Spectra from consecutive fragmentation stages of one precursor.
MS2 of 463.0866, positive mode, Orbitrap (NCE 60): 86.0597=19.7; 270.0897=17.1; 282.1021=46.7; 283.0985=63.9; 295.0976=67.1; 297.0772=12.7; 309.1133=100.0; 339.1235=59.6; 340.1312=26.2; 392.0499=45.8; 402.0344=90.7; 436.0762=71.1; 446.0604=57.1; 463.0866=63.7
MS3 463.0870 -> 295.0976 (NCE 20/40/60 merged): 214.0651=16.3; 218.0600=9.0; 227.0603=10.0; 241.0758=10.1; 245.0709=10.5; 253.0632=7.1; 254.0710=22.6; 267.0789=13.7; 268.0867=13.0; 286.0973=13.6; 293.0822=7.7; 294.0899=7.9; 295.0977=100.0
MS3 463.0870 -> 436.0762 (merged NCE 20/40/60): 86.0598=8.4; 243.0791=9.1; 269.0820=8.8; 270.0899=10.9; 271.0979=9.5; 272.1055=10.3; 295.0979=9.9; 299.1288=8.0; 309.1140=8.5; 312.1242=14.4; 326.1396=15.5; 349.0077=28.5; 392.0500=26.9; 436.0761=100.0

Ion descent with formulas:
C22H20BrN6O+ -(CHN)-> C21H19BrN5O+
What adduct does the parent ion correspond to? [M+H]+
Formula: C22H19BrN6O
State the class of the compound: Pyridines and derivatives / Bipyridines and oligopyridines
Connectivity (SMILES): Nc1ncnc2nc(-c3ccc(N4CCOCC4)nc3)cc(-c3cccc(Br)c3)c12
